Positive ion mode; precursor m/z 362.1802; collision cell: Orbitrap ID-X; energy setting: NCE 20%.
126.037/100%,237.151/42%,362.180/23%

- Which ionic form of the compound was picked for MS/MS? [M+H]+
- Formula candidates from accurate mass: C16H26F2N3O2P (-0.4 ppm), C18H24FN5S (-2.0 ppm), C16H27NO8 (-2.1 ppm), C20H25ClFN3 (+2.3 ppm), C13H27N7OS2 (+3.0 ppm); 26 CHNOPSFCl formulas within 5 ppm
- Elemental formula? C18H24FN5S
- DBE: 9
- Structure, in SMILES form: CCc1ncnc(N2CC3CN(Cc4sc(C)nc4C)CC3C2)c1F
